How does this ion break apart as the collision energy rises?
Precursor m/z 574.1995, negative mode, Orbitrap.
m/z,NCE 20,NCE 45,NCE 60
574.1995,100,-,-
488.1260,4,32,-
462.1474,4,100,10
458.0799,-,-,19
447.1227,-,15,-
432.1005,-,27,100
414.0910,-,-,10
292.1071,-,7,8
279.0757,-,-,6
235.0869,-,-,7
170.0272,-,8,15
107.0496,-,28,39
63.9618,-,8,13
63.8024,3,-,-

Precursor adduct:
[M-H]-
Elemental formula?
C31H33N3O6S
Candidate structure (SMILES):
COc1cc(C(=O)NS(=O)(=O)c2ccccc2C)ccc1Cc1cn(C)c2ccc(NC(=O)OC3CCCC3)cc12
Record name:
zafirlukast
